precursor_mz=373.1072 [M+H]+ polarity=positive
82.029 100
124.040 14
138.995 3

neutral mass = 372.0989
candidate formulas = C19H12F4N4 (+0.3 ppm), C18H17ClN4O3 (+2.7 ppm), C24H17FOS (+4.1 ppm), C14H15F3N6OS (+5.1 ppm), C11H11F3N10O2 (-5.2 ppm); 142 CHNOPSFCl formulas within 10 ppm
formula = C18H17ClN4O3
name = N-{[5-(4-chlorophenyl)-1,3,4-oxadiazol-2-yl]methyl}-N-cyclopropyl-3,5-dimethyl-1,2-oxazole-4-carboxamide
smiles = Cc1noc(C)c1C(=O)N(Cc1nnc(-c2ccc(Cl)cc2)o1)C1CC1
instrument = Bruker timsTOF Pro 2
collision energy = 60 eV
ccs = 190.0
